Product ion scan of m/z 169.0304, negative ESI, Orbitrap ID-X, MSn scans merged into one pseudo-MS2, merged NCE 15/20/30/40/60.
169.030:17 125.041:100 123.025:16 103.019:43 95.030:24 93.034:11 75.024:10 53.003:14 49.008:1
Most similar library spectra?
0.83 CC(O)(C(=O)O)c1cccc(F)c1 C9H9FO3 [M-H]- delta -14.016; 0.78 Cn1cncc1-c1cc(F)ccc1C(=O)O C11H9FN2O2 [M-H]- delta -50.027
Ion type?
[M-H]-
Uncharged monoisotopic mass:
170.0379
Anyone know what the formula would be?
C8H7FO3
Major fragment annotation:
125.041 C7H6FO-; 103.019 C7H3O-; 95.030 C6H4F-
Total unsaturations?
5
Name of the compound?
4-Fluoromandelic acid
Predicted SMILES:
O=C(O)C(O)c1ccc(F)cc1
